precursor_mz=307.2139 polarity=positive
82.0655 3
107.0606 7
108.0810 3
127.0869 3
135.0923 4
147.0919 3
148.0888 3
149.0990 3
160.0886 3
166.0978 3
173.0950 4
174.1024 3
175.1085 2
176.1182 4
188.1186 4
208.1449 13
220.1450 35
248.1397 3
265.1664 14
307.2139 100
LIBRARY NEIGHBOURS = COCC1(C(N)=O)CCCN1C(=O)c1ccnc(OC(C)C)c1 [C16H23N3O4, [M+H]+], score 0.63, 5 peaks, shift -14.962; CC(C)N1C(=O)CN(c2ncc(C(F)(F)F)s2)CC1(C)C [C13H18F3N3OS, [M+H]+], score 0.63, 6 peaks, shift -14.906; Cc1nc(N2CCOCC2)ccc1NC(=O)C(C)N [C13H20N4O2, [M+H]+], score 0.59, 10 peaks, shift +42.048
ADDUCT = [M+H]+
FORMULA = C16H26N4O2
FRAGMENTS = 265.1664 C13H21N4O2+, 220.1450 C12H18N3O+, 208.1449 C11H18N3O+, 188.1186 C11H14N3+, 176.1182 C10H14N3+, 174.1024 C10H12N3+, 135.0923 C8H11N2+, 107.0606 C6H7N2+
SMILES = COCc1nc(C)cc(N2CC(=O)N(C(C)C)C(C)(C)C2)n1
INSTRUMENT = Bruker timsTOF Pro 2
COLLISION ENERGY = stepped 20/40/60 eV
CCS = 180.0
